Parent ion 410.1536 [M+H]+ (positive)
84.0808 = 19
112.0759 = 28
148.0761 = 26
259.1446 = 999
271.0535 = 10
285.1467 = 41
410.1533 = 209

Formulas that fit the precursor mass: C22H20F5NO (-0.4 ppm), C22H23N3O3S (+0.8 ppm), C15H29ClN5O2PS (-1.2 ppm), C17H20F5N3O3 (+9.4 ppm); 152 CHNOPSFCl formulas within 10 ppm. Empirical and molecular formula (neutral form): C22H23N3O3S. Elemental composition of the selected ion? C22H24N3O3S+. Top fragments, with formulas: 259.1446 C15H19N2O2+. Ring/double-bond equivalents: 13. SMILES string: O=C(C1CN(Cc2cc(-c3cccs3)on2)c2ccccc2O1)N1CCCCC1. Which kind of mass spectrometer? Bruker timsTOF Pro 2. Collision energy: 20 eV. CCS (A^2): 197.3.
